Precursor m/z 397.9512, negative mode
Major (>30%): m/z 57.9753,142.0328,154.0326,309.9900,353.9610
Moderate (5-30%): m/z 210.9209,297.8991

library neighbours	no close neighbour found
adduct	[M-H]-
formula	C15H14BrNO3S2
fragments	353.9610 C14H13BrNOS2-, 309.9900 C13H13BrNOS-, 154.0326 C7H8NOS-, 142.0328 C6H8NOS-, 57.9753 CNS-
groups	carboxylic acid; lactam; thioether; benzene ring; aryl bromide
smiles	CC(C)C(C(=O)O)N1C(=O)C(=Cc2ccc(Br)cc2)SC1=S
name	BH3I-1
instrument	Orbitrap ID-X
collision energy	NCE 15
